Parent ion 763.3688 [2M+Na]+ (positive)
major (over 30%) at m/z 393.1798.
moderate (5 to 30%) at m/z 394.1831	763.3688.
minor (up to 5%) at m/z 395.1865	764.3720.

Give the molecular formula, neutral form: C21H26N2O4. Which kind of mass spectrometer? Bruker timsTOF Pro 2. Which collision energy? 20 eV. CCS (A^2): 270.8.
